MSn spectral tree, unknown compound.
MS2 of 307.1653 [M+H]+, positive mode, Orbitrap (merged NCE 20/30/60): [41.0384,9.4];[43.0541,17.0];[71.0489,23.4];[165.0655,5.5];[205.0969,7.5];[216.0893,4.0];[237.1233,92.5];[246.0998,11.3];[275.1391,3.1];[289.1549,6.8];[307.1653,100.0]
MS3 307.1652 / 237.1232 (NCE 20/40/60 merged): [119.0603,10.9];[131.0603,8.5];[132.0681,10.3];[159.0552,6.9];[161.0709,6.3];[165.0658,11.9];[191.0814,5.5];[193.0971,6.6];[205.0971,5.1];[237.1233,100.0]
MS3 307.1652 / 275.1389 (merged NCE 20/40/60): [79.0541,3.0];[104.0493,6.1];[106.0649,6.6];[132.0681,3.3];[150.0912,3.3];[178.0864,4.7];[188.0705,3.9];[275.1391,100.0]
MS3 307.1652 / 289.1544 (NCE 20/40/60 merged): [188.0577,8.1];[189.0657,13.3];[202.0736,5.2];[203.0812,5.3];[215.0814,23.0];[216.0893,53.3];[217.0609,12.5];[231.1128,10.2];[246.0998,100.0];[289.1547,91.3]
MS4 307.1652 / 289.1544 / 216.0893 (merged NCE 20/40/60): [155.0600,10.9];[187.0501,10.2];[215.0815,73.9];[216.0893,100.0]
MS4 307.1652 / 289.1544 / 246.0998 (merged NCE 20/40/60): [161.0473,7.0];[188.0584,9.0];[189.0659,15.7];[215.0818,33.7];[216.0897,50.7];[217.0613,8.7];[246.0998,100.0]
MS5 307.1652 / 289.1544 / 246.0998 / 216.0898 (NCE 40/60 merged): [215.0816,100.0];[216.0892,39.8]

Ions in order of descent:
C16H23N2O4+, minus C4H6O gives C12H17N2O3+
C16H23N2O4+, minus CH4O gives C15H19N2O3+
C16H23N2O4+, minus H2O gives C16H21N2O3+, minus C4H9O gives C12H12N2O2+
C16H23N2O4+, minus H2O gives C16H21N2O3+, minus C3H7 gives C13H14N2O3+, minus CH2O gives C12H12N2O2+
Formula: C16H22N2O4
Smiles: CCCC(=O)Nc1cc(C(=O)OC)ccc1N1CCOCC1
